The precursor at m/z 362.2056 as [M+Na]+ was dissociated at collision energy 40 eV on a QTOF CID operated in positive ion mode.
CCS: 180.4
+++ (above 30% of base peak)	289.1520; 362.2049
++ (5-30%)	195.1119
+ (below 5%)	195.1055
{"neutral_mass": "339.2158", "candidate_formulas": "C14H30FN3O5 (-1.7 ppm), C17H29N3O4 (+1.7 ppm), C15H34NO5P (-3.2 ppm), C17H30ClN5 (-7.6 ppm), C13H25N9O2 (+9.6 ppm); 23 CHNOPSFCl formulas within 10 ppm", "formula": "C17H29N3O4", "groups": "amide; alcohol; piperidine", "smiles": "CNC(=O)CC1(O)CCCN(C(=O)C2(NC(C)=O)CCCCC2)C1"}
